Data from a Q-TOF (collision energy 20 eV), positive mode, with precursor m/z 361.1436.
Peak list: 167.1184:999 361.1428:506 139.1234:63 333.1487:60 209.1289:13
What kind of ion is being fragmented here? [M+H]+
Candidate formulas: C15H24N2O6S (+2.3 ppm), C18H21ClN4O2 (+2.8 ppm), C14H26ClFO7 (+3.4 ppm), C16H17FN6O3 (+4.7 ppm), C11H18ClFN10O (+7.1 ppm); 92 CHNOPSFCl formulas within 10 ppm
Which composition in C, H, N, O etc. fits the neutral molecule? C18H21ClN4O2
Top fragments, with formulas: 333.1487 C17H22ClN4O+; 167.1184 C9H15N2O+; 139.1234 C8H15N2+
RDBE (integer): 10
Groups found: amide; lactam; tertiary amine; nitrile; benzene ring; piperazine; aryl chloride
Give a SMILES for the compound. N#Cc1ccc(NC(=O)CCN2CC(=O)NC3CCCCC32)cc1Cl
